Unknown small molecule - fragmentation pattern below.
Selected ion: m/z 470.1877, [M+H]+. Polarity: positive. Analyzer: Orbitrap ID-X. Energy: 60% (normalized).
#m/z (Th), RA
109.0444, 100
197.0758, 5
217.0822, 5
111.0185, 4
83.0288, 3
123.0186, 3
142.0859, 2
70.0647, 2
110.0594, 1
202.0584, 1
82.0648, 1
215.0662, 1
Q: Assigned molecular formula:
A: C25H25F2N3O4
Q: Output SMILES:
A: COC(=O)C1CCN(C(=O)c2cn(Cc3cccc(F)c3)nc2OCc2cccc(F)c2)CC1
